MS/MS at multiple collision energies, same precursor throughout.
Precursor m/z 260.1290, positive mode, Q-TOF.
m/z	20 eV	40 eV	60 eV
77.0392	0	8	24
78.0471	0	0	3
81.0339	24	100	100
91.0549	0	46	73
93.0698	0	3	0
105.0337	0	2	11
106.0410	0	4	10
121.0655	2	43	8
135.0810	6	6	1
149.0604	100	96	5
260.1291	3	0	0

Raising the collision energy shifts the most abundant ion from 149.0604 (C9H9O2+) to 81.0339 (C5H5O+).
Ion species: [M+H]+. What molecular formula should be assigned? C15H17NO3. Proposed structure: COc1cc(C(=O)N(C)Cc2ccco2)ccc1C. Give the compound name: N-[(furan-2-yl)methyl]-3-methoxy-N,4-dimethylbenzamide.
